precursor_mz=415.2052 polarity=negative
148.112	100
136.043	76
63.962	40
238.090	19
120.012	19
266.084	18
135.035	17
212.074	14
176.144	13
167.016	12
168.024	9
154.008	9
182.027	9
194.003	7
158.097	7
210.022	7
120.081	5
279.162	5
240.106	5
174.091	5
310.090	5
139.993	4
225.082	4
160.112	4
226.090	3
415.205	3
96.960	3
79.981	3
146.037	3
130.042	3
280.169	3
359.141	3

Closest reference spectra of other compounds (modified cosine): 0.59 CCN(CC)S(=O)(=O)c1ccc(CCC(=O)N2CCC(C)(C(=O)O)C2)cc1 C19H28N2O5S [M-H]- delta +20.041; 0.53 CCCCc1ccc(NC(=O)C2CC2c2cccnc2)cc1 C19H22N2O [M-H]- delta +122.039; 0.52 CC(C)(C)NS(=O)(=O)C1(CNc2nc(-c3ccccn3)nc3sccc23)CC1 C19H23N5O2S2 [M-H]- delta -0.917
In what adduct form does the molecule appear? [M-H]-
What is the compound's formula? C23H32N2O3S
Seeing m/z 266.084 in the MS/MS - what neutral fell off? C10H15N
SMILES: CCc1cccc(CC)c1NC(=O)CCc1ccc(S(=O)(=O)NC(C)(C)C)cc1
Name: 3-{4-[(tert-butylamino)sulfonyl]phenyl}-N-(2,6-diethylphenyl)propanamide
MS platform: Orbitrap ID-X
Which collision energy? 60% (normalized)
